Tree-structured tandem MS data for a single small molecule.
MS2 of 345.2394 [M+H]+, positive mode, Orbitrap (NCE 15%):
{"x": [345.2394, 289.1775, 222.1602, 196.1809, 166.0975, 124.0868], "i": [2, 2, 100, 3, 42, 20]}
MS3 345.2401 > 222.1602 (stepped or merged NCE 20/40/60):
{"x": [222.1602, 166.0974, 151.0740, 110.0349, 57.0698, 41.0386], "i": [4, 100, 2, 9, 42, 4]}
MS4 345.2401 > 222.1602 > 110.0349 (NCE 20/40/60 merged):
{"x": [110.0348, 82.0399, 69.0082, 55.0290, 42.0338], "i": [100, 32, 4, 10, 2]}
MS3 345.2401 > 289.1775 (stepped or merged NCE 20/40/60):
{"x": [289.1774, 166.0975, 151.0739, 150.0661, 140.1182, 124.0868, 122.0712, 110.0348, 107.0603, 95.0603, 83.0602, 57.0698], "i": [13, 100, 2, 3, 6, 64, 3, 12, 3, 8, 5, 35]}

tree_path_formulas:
C18H29N6O+ -(C6H9N3)-> C12H20N3O+
C18H29N6O+ -(C4H8)-> C14H21N6O+
- State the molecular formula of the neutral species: C18H28N6O
- Inferred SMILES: Cc1nccc(CNC(=O)Nc2cc(C(C)(C)C)nn2C(C)(C)C)n1
